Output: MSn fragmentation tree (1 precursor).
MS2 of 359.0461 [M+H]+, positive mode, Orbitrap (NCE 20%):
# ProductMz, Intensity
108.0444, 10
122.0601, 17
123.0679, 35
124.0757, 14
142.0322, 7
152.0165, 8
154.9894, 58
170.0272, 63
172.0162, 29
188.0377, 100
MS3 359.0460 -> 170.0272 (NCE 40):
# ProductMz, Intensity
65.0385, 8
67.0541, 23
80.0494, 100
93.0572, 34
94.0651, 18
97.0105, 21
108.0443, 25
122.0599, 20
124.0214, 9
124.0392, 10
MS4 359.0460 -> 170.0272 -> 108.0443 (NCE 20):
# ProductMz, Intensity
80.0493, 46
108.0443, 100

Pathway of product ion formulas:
C14H16ClN2O5S+ -(C7H8ClNO3)-> C7H8NO2S+ -(CH2OS)-> C6H6NO+
1. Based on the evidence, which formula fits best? C14H15ClN2O5S
2. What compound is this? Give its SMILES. NC(=O)C1CCS(=O)(=O)C12CN(C(=O)c1ccc(Cl)c(O)c1)C2
